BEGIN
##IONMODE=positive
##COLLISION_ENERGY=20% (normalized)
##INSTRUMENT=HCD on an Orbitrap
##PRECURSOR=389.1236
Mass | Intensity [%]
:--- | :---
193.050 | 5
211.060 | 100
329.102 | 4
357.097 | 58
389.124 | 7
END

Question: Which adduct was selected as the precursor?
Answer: [M+H]+
Question: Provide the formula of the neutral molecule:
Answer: C20H20O8
Question: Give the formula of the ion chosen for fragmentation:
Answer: C20H21O8+
Question: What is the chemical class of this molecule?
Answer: Organic oxygen compounds > Organooxygen compounds > Carbonyl compounds
Question: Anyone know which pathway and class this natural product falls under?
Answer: Polyketides > Cyclic polyketides
Question: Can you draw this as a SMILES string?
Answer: CC=Cc1occ(C(=O)c2c(OC)cc(OC)cc2C(=O)OC)c(=O)c1OC
Question: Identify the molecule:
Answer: 3-O-methylfunicone
